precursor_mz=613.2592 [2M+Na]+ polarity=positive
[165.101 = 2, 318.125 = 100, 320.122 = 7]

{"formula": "C14H21N3O2S", "precursor_ion": "C28H42N6NaO4S2+", "fragments": "318.125 C14H21N3NaO2S+", "smiles": "C1CCN(C(=O)NCCc2ccsc2)CC1NC(C)=O", "instrument": "Bruker timsTOF Pro 2", "collision_energy": "20/40/60 eV combined", "ccs": "240.4"}
